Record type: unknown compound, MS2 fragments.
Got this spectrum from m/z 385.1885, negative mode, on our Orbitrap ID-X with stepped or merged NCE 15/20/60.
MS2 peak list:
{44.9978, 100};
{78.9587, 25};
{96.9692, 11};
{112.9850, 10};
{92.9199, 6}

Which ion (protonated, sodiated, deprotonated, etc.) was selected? [M+HCOO]-. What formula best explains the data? C19H24N4O2. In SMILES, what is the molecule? N=C(N)c1ccc(OCCCCCOc2ccc(C(=N)N)cc2)cc1. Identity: pentamidine.
